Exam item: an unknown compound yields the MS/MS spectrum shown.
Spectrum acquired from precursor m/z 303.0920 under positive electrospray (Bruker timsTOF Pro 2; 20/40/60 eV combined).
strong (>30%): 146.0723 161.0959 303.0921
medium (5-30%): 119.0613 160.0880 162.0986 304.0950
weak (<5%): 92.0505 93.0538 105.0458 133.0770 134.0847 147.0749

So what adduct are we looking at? [M+H]+
What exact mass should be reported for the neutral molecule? 302.0837
Formula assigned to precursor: C14H15N4O2S+
Exercise: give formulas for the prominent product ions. 160.0880 C9H10N3+, 146.0723 C8H8N3+
Give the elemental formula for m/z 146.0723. C8H8N3+
Identify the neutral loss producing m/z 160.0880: C5H5NO2S
Neutral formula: C14H14N4O2S
Total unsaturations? 10
Predicted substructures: aniline nitrogen, sulfonamide, benzene ring, pyridine, imidazole
Compound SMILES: Cc1nc2cc(NS(=O)(=O)c3cccnc3)ccc2n1C
